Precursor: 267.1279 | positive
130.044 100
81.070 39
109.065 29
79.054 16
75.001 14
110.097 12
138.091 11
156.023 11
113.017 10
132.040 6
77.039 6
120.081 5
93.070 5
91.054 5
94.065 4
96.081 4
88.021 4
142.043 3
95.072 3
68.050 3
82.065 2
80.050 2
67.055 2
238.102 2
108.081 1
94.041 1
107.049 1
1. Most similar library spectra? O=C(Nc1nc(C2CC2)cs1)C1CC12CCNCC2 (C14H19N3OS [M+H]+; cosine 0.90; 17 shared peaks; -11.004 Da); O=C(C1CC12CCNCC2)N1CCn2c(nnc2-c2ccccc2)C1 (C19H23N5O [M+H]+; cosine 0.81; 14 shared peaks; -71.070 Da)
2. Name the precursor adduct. [M+H]+
3. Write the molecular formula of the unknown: C12H18N4OS
4. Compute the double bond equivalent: 6
5. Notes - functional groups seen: amide, secondary amine, piperidine
6. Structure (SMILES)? CCc1nnc(NC(=O)C2CC23CCNCC3)s1
7. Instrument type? Bruker timsTOF Pro 2
8. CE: 40 eV
9. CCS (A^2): 160.6
